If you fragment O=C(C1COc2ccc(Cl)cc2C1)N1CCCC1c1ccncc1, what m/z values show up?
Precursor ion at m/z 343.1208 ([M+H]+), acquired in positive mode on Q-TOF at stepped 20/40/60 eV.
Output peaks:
strong (>30%): 343.121 [C19H20ClN2O2+]
medium (5-30%): 70.065 [C4H8N+] 80.050 [C5H6N+] 103.055 [C8H7+] 121.076 [C7H9N2+] 132.058 139.032 [C8H8Cl+] 147.092 [C9H11N2+] 149.108 [C9H13N2+] 167.026 [C9H8ClO+] 203.118 [C12H15N2O+]
weak (<5%): 132.081 [C9H10N+]
